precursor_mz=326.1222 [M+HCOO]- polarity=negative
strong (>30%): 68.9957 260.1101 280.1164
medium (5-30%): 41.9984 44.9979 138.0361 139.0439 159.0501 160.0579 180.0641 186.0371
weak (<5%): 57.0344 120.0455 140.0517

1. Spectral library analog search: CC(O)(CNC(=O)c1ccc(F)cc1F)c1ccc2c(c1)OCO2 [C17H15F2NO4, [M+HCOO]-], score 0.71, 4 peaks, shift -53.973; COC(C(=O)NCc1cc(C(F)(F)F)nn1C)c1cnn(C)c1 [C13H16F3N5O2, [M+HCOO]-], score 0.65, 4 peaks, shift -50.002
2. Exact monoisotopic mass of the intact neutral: 281.1239
3. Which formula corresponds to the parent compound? C12H18F3NO3
4. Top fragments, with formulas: 280.1164 C12H17F3NO3-, 260.1101 C12H16F2NO3-, 160.0579 C7H8F2NO-, 159.0501 C7H7F2NO-, 138.0361 C7H5FNO-, 68.9957 CF3-, 44.9979 CHO2-, 41.9984 CNO-
5. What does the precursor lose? CH2O2 (formic acid from the adduct) to 280.1164
6. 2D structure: CC(C)(C)OC(=O)N1CCC(C(=O)C(F)(F)F)CC1
7. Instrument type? Orbitrap ID-X, MSn scans merged into one pseudo-MS2
8. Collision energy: merged NCE 15/20/40/60
